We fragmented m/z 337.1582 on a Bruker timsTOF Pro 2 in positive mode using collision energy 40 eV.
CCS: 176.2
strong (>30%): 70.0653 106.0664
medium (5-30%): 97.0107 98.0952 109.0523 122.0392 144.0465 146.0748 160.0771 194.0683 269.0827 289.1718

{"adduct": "[M+H]+", "neutral_mass": "336.1508", "precursor_ion": "C17H25N2O3S+", "diagnostic_ions": "70.0653 = pyrrolinium (proline/pyrrolidine immonium)", "formula": "C17H24N2O3S", "groups": "amide, alcohol, pyrrolidine, thiophene", "smiles": "O=C(NC1CCCCC1O)C1CCCN1C(=O)Cc1cccs1"}
